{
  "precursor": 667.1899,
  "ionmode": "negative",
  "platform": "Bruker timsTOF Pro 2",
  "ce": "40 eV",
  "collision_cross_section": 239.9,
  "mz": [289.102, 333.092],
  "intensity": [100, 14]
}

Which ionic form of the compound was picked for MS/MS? [2M-H]-. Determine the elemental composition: C16H18N2O4S. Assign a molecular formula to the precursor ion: C32H35N4O8S2-. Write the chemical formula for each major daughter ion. 289.102 C15H17N2O2S-. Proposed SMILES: c1cc(S(=O)(=O)N2CCCCC2CC(=O)O)c2ccncc2c1.
